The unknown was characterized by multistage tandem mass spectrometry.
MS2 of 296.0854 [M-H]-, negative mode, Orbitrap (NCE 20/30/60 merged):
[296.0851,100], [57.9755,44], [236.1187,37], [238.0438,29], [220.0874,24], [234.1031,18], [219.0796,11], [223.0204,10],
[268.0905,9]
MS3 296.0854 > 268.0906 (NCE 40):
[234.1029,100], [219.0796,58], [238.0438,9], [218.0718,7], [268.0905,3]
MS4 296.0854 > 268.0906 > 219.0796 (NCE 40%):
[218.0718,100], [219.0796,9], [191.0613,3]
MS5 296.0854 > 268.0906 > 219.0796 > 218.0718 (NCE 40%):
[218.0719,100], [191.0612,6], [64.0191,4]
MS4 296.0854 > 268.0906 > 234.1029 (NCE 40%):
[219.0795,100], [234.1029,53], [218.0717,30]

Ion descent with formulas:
C16H14N3OS- -(CO)-> C15H14N3S- -(CH5S)-> C14H9N3- -(H)-> C14H8N3-
C16H14N3OS- -(CO)-> C15H14N3S- -(H2S)-> C15H12N3-
Question: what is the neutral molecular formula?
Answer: C16H15N3OS
Question: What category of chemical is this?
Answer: Organoheterocyclic compounds / Benzoxazines
Question: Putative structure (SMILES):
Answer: Cn1c(C#N)ccc1-c1ccc2c(c1)C(C)(C)OC(=S)N2
Question: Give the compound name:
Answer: Tanaproget
